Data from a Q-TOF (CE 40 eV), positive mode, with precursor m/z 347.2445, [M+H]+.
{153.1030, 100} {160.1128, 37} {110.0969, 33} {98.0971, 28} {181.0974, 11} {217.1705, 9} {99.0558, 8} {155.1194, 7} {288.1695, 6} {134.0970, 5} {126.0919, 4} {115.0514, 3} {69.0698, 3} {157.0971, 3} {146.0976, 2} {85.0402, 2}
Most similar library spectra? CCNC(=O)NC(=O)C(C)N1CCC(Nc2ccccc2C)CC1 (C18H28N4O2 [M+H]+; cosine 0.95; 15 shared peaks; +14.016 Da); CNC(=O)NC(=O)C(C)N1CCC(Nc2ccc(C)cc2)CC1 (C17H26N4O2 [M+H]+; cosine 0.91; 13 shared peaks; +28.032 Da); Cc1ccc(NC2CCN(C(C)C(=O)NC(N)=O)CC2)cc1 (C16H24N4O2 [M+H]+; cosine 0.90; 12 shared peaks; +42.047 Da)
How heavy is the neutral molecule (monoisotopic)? 346.2369
Formula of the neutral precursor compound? C19H30N4O2
Precursor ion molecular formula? C19H31N4O2+
Candidate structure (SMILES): Cc1ccccc1NC1CCN(C(C)C(=O)NC(=O)NC(C)C)CC1
